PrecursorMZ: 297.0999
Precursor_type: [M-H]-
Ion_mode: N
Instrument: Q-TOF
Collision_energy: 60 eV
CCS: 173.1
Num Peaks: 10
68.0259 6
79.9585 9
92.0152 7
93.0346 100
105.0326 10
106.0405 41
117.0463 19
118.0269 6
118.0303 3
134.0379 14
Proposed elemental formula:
C15H14N4O3
Give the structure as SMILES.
COc1ccccc1C(=O)NCc1nc(-c2ccco2)n[nH]1
Putative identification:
N-{[3-(furan-2-yl)-1H-1,2,4-triazol-5-yl]methyl}-2-methoxybenzamide
